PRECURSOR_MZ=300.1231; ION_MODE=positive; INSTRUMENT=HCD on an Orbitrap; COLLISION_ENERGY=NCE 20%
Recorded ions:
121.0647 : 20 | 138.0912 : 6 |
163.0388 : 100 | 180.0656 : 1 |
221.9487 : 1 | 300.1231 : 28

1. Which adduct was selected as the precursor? [M+H]+
2. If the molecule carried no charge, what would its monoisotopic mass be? 299.1158
3. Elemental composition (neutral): C17H17NO4
4. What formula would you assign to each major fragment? 163.0388 C9H7O3+; 138.0912 C8H12NO+; 121.0647 C8H9O+
5. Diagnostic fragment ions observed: 163.0388 = caffeoyl acylium
6. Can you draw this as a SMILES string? O=C(C=Cc1ccc(O)c(O)c1)NCCc1ccc(O)cc1
7. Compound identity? n-trans-caffeoyltyramine
8. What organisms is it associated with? Lycium chinense, Limoniastrum guyonianum, Ceratostigma willmottianum and others
